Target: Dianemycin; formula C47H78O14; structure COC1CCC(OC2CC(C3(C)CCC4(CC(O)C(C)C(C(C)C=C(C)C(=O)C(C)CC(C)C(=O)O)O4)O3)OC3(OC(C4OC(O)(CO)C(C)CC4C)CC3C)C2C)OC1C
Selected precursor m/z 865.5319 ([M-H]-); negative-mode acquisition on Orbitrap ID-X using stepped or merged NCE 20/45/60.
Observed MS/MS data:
73.0291  100 C3H5O2-, 87.0447  32 C4H7O2-,
111.0810  26 C7H11O-, 135.0812  30 C9H11O-,
137.0968  70 C9H13O-, 171.1023  23 C9H15O3-,
251.1642  79 C15H23O3-, 865.5310  49 C47H77O14-
